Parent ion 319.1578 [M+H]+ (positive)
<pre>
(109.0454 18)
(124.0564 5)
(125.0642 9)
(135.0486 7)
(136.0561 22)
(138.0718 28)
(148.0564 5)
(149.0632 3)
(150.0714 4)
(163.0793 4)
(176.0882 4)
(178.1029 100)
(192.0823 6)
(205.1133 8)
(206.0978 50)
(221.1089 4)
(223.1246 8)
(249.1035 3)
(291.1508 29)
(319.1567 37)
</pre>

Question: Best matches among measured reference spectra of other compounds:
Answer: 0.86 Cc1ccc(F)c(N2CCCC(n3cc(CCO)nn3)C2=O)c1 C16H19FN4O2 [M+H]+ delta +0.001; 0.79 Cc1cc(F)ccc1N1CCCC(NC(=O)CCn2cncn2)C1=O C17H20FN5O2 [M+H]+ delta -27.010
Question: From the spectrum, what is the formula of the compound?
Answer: C16H19FN4O2
Question: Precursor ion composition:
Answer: C16H20FN4O2+
Question: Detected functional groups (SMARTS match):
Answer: lactam; alcohol; benzene ring; aryl fluoride
Question: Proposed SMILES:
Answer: Cc1cc(F)ccc1N1CCCC(n2cc(CCO)nn2)C1=O
Question: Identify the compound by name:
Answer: 1-(4-fluoro-2-methylphenyl)-3-[4-(2-hydroxyethyl)-1H-1,2,3-triazol-1-yl]piperidin-2-one
Question: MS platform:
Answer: Bruker timsTOF Pro 2
Question: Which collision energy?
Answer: stepped 20/40/60 eV
Question: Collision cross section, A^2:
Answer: 245.3
